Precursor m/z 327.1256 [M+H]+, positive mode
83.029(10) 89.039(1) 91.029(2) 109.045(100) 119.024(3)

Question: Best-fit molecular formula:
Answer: C17H15FN4O2
Question: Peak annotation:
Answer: 109.045 C7H6F+
Question: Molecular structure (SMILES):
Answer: N#Cc1c[nH]c(C(=O)NC2CCN(Cc3ccc(F)cc3)C2=O)c1
Question: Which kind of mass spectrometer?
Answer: Bruker timsTOF Pro 2
Question: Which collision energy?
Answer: 60 eV
Question: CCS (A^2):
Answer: 183.3
